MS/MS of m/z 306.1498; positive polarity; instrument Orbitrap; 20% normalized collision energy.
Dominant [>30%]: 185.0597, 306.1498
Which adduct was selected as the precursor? [M+H]+. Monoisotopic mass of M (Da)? 305.1416. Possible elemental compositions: C12H21ClFN5O (+2.2 ppm), C10H20FN7OS (-2.9 ppm), C20H19NO2 (+3.1 ppm), C10H17F2N7O2 (+4.4 ppm); 15 CHNOPSFCl formulas within 5 ppm. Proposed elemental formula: C20H19NO2. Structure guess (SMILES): COc1c(C(=O)Nc2ccc(C)cc2C)ccc2ccccc12.
